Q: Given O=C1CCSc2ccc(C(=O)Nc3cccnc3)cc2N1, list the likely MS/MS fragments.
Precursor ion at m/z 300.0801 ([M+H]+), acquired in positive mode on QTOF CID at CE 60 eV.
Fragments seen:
92.0494	33	C6H6N+
94.9956	44
95.0604	25	C5H7N2+
109.0109	33	C6H5S+
117.0581	40	C8H7N+
121.0397	26	C6H5N2O+
122.0063	100	C6H4NS+
122.9907	34
123.0265	21	C7H7S+
124.0219	55	C6H6NS+
136.0210	40	C7H6NS+
150.0008	21	C7H4NOS+
150.0365	26	C8H8NS+
151.0217	48	C8H7OS+
152.0177	30	C7H6NOS+
206.0265	24	C10H8NO2S+
Ion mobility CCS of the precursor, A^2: 179.6
